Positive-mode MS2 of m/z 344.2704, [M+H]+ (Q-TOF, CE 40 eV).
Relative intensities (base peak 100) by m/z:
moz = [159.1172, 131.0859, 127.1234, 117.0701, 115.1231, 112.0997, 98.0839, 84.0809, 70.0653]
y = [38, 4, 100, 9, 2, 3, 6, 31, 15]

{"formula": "C21H33N3O", "smiles": "CCN1CCN(CCC(=O)NC(C)c2ccc3c(c2)CCCC3)CC1", "name": "3-(4-ethylpiperazin-1-yl)-N-[1-(5,6,7,8-tetrahydronaphthalen-2-yl)ethyl]propanamide"}
